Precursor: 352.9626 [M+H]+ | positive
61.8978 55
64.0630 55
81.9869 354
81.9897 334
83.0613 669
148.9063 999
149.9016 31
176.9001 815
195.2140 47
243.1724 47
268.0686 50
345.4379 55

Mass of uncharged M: 351.9551
Which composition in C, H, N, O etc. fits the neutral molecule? C10H13BrN2O3S2
Major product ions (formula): 83.0613 C4H7N2+; 81.9869 C4H2S+
Total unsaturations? 5
Write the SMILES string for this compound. CC(=O)NC1CCN(S(=O)(=O)c2sccc2Br)C1
Which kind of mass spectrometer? Bruker timsTOF Pro 2
Collision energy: 60 eV
CCS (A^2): 159.1
